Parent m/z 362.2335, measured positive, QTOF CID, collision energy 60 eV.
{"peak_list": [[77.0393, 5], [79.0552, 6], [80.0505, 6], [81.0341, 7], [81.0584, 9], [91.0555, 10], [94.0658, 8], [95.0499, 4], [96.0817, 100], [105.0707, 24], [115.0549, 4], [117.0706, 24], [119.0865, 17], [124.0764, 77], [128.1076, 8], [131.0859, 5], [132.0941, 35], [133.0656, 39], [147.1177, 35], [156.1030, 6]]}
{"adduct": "[M+H]+", "formula": "C21H31NO4", "groups": "carboxylic acid; amide; methoxy; benzene ring; piperidine", "smiles": "O(C)CC1(C(=O)O)CCCN(C(=O)CCc2ccc(C(C)(C)C)cc2)C1"}
